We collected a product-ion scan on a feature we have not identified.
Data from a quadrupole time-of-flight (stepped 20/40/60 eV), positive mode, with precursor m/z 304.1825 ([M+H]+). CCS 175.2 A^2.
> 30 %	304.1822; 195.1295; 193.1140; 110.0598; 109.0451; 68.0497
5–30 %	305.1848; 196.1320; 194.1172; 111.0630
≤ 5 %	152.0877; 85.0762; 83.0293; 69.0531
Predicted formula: C17H22FN3O
Identify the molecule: 1-[(3,5-dimethyl-1,2-oxazol-4-yl)methyl]-4-[(2-fluorophenyl)methyl]piperazine
Structure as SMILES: Cc1onc(C)c1CN1CCN(Cc2ccccc2F)CC1
